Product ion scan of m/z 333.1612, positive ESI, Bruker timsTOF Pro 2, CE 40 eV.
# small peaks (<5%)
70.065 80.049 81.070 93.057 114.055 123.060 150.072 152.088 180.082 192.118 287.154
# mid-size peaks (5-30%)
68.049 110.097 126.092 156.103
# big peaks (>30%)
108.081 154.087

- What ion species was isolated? [M+H]+
- What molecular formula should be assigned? C18H21FN2O3
- Structure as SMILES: O=C(O)C1CCC(C(=O)N2CCc3ccc(F)cc3C2)N1C1CC1
